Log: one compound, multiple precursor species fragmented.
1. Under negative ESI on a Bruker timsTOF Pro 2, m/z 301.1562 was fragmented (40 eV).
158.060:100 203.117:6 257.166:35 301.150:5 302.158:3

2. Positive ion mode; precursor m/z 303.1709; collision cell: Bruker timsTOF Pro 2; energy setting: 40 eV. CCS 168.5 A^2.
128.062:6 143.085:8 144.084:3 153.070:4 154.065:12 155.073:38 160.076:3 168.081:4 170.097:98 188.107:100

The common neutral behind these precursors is 302.1635 from 301.1562 as [M-H]-; 302.1636 from 303.1709 as [M+H]+.
{"formula": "C17H22N2O3", "fragments": "from the [M+H]+ precursor, 188.107 C12H14NO+, 170.097 C12H12N+, 155.073 C11H9N+, 154.065 C11H8N+, 143.085 C11H11+", "smiles": "Cc1ccc(N2CCCC2)c(C(=O)N2CCC(C(=O)O)C2)c1", "name": "1-[5-methyl-2-(pyrrolidin-1-yl)benzoyl]pyrrolidine-3-carboxylic acid"}
